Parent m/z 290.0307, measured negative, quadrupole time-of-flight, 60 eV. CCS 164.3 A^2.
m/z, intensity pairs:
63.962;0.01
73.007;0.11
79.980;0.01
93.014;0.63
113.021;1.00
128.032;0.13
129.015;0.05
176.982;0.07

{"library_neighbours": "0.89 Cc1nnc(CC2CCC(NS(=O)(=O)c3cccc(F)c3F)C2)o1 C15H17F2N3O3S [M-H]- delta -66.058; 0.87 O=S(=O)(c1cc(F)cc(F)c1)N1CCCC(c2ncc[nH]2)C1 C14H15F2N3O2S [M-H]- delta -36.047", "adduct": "[M-H]-", "neutral_mass": "291.0377", "formula": "C11H11F2NO4S", "groups": "carboxylic acid, sulfonamide, benzene ring, pyrrolidine, aryl fluoride", "smiles": "c1c(F)cc(F)cc1S(=O)(=O)N1CCC(C(=O)O)C1", "name": "1-(3,5-difluorobenzenesulfonyl)pyrrolidine-3-carboxylic acid"}
